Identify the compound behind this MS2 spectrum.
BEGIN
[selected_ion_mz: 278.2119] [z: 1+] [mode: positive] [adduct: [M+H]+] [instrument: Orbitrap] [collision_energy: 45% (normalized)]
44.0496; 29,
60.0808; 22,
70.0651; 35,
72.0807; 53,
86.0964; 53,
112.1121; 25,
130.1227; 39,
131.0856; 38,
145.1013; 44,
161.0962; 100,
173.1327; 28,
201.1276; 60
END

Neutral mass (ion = [M+H]+): 278.2119 - 1.0073 = 277.2046 Da.
Of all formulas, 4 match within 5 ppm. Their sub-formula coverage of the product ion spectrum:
C10H27N7S -0.9 ppm, 41%
C17H27NO2 +1.6 ppm, 89%
C14H28FNO3 -2.5 ppm, 49%
C12H28ClN5 +4.7 ppm, 53%
m/z 130.1227 unexplained by C12H28ClN5; explained by C17H27NO2 as C7H16NO+.
Most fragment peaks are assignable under C17H27NO2, so it is kept (+1.6 ppm, RDBE 5).
Going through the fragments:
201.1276 C14H17O+, loss of C3H11NO
161.0962 C11H13O+, loss of C6H15NO
145.1013 C11H13+, loss of C6H15NO2
131.0856 C10H11+, loss of C7H17NO2
130.1227 C7H16NO+, loss of C10H12O
86.0964 C5H12N+, loss of C12H16O2
72.0807 C4H10N+, loss of C13H18O2
Assigned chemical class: Benzenoids > Indanes
Which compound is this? Zenidolol, C17H27NO2, SMILES Cc1ccc(OCC(O)C(C)NC(C)C)c2c1CCC2.
